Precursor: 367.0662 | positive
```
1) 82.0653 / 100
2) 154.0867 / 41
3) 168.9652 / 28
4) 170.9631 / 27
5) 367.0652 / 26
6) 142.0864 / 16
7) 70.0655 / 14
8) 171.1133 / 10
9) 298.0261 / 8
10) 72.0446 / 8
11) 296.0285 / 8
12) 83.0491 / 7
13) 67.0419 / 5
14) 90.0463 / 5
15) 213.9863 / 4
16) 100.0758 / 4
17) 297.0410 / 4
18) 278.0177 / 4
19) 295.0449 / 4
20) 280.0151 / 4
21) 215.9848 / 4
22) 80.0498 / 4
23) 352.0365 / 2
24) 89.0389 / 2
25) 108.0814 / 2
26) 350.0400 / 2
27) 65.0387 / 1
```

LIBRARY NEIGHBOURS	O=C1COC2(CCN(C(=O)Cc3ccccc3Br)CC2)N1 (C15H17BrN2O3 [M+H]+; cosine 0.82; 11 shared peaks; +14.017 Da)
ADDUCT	[M+H]+
FORMULA	C16H19BrN2O3
FRAGMENTS	296.0285 C13H15BrNO2+, 171.1133 C8H15N2O2+, 168.9652 C7H6Br+, 154.0867 C8H12NO2+, 142.0864 C7H12NO2+, 82.0653 C5H8N+, 72.0446 C3H6NO+, 70.0655 C4H8N+
SMILES	C1CC2(CCN1C(=O)Cc1ccc(Br)cc1)NC(=O)C(C)O2
NAME	8-[2-(4-bromophenyl)acetyl]-2-methyl-1-oxa-4,8-diazaspiro[4.5]decan-3-one
INSTRUMENT	Bruker timsTOF Pro 2
COLLISION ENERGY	stepped 20/40/60 eV
CCS	183.9
